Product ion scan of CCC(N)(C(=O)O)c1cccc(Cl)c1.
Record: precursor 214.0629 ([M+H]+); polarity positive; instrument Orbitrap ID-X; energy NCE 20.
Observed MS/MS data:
# >30%
57.0334 [C3H5O+] 125.0151 [C7H6Cl+] 141.0100 [C7H6ClO+] 169.0413 [C9H10ClO+]
# 5-30%
151.0307 [C9H8Cl+] 153.0099 [C8H6ClO+] 153.0463 [C9H10Cl+] 179.0257 [C10H8ClO+] 197.0361 [C10H10ClO2+]
# <5%
43.0179 113.0151 [C6H6Cl+] 168.0574 [C9H11ClN+]
